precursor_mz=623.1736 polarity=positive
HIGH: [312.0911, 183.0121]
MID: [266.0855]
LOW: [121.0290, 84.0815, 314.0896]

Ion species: [2M+H]+. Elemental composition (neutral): C14H17NO5S. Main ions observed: 312.0911 C14H18NO5S+, 266.0855 C13H16NO3S+, 183.0121 C8H7O3S+. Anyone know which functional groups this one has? carboxylic acid; amide; sulfone; benzene ring; pyrrolidine. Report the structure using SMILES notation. CC1(C(=O)O)CCN(C(=O)c2ccc(S(C)(=O)=O)cc2)C1. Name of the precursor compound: 1-(4-methanesulfonylbenzoyl)-3-methylpyrrolidine-3-carboxylic acid. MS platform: Bruker timsTOF Pro 2. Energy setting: stepped 20/40/60 eV. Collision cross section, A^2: 230.6.
